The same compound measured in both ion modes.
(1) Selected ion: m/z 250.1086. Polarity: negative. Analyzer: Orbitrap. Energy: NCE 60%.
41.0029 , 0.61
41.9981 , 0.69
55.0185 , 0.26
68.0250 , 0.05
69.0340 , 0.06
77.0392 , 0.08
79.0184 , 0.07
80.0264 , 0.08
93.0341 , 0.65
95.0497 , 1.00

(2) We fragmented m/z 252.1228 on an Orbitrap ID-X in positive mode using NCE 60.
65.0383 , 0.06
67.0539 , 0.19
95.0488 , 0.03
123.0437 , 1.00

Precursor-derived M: 251.1159 from 250.1086 as [M-H]-; 251.1155 from 252.1228 as [M+H]+.
Question: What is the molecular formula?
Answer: C13H17NO4
Question: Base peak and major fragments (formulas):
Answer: from the [M-H]- precursor, 95.0497 C6H7O-; 93.0341 C6H5O-; 55.0185 C3H3O-; 41.9981 CNO-; 41.0029 C2HO-
Question: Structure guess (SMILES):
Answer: Cc1cc(C)c(C(=O)N2CCC(C)(C(=O)O)C2)o1
